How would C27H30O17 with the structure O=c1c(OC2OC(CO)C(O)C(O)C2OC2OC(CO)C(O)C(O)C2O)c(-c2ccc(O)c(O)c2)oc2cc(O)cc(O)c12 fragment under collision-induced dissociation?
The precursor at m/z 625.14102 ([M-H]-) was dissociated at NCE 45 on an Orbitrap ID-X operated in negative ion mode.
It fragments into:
+++, over 30% at m/z 300.02631 [C15H8O7-].
++, 5 to 30% at m/z 255.02898 [C14H7O5-]	271.02392 [C14H7O6-]	301.03390 [C15H9O7-].
+, up to 5% at m/z 151.00340 [C7H3O4-]	178.99829.
